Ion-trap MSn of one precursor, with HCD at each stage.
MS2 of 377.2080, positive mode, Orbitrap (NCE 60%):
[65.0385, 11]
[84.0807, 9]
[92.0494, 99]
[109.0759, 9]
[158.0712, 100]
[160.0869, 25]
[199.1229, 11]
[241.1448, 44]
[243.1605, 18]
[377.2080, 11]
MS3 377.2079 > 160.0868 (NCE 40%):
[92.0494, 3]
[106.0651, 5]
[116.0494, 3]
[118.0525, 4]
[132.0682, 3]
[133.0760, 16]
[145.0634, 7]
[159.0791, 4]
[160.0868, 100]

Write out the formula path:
C21H25N6O+ -(C12H15N3O)-> C9H10N3+
- Which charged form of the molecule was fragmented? [M+H]+
- Give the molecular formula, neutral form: C21H24N6O
- Title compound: 5,7-DIMETHYL-4-(PIPERIDIN-1-YL)-N-[(PYRIDIN-3-YL)METHYL]PYRIDO[2,3-D]PYRIMIDINE-2-CARBOXAMIDE
- SMILES: Cc1cc(C)c2c(N3CCCCC3)nc(C(=O)NCc3cccnc3)nc2n1
